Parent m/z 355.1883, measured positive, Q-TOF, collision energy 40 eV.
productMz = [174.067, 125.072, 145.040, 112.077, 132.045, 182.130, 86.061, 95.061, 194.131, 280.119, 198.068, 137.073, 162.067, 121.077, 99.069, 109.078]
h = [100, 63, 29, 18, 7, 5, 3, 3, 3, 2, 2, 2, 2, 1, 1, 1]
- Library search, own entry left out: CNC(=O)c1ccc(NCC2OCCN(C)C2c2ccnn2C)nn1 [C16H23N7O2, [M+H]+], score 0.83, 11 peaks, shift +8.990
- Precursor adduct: [M+H]+
- Which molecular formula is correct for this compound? C18H22N6O2
- What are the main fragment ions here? 174.067 C9H8N3O+; 145.040 C8H5N2O+; 125.072 C6H9N2O+
- Annotation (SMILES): CN1CCOC(CNc2nc3ccccc3c(=O)[nH]2)C1c1ccnn1C
